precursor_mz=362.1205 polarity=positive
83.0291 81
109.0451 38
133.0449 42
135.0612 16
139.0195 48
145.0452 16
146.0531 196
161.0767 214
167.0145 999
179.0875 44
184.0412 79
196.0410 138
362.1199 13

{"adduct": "[M+H]+", "candidate_formulas": "C10H19F3N5O4P (+1.5 ppm), C19H17F2NO4 (+1.8 ppm), C13H26Cl2FN3OS (-7.0 ppm); 90 CHNOPSFCl formulas within 10 ppm", "formula": "C19H17F2NO4", "precursor_ion": "C19H18F2NO4+", "diagnostic_ions": "109.0451 = fluorobenzyl", "smiles": "O=C(O)c1ccc(C(=O)NCC2CCOC2c2ccc(F)cc2)c(F)c1", "instrument": "Bruker timsTOF Pro 2", "collision_energy": "stepped 20/40/60 eV", "ccs": "185.4"}
